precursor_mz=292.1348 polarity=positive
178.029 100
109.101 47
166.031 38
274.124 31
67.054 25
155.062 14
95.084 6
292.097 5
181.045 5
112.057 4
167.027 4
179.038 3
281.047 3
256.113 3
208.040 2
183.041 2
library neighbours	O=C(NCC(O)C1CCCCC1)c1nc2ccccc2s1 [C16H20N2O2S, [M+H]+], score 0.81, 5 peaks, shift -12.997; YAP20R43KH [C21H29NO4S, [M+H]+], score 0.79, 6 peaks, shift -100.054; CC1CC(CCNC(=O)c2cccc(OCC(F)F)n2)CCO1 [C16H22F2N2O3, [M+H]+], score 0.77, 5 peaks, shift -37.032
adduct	[M+H]+
neutral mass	291.1271
formula	C16H18FNO3
precursor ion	C16H19FNO3+
fragments	274.124 C16H17FNO2+, 166.031 C8H5FNO2+, 109.101 C8H13+
smiles	O=C1c2ccc(F)cc2C(=O)N1CC(O)CC1CCCC1
instrument	Bruker timsTOF Pro 2
collision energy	20 eV
ccs	166.8
